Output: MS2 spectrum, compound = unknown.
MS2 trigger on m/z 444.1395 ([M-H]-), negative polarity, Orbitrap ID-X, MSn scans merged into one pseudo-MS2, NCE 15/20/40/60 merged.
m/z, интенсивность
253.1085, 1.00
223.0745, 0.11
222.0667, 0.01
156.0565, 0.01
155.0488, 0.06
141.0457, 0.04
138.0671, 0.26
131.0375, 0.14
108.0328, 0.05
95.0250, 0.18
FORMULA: C20H18F3N7O2
NAME: Acrizanib
SMILES: CNCc1cc(Oc2ccc3c(ccn3C(=O)Nc3cc(C(F)(F)F)n(C)n3)c2)ncn1
